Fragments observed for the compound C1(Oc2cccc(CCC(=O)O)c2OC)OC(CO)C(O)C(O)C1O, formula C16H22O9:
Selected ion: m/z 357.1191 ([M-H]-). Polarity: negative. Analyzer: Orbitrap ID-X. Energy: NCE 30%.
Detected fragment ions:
{"data": [[195.0659,999,"C10H11O4-"],[119.0503,215,"C8H7O-"],[163.0401,169,"C9H7O3-"],[180.0428,79,"C9H8O4-"],[136.0531,22,"C8H8O2-"]]}
